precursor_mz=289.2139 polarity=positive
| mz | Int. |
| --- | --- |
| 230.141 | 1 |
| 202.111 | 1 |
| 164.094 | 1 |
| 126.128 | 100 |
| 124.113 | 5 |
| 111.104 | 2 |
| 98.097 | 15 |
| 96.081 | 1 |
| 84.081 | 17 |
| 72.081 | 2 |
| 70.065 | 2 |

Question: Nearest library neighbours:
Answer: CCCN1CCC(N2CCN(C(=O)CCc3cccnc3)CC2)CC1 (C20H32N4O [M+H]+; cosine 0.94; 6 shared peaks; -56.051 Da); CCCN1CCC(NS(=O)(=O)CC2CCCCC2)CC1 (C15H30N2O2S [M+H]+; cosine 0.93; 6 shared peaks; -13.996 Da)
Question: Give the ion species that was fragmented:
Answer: [M+H]+
Question: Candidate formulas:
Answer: C15H24N6 (+1.3 ppm), C12H25FN6O (-2.7 ppm), C14H29ClN4 (-5.0 ppm), C14H28N2O4 (+6.0 ppm); 6 CHNOPSFCl formulas within 10 ppm
Question: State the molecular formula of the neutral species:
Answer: C15H24N6
Question: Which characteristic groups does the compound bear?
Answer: tertiary amine; piperidine; pyrimidine
Question: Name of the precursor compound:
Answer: N-{5-ethyl-[1,2,4]triazolo[1,5-a]pyrimidin-7-yl}-1-propylpiperidin-4-amine
Question: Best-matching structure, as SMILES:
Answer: CCCN1CCC(Nc2cc(CC)nc3ncnn23)CC1
Question: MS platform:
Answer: Bruker timsTOF Pro 2
Question: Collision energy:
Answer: 40 eV
Question: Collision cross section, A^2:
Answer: 170.5
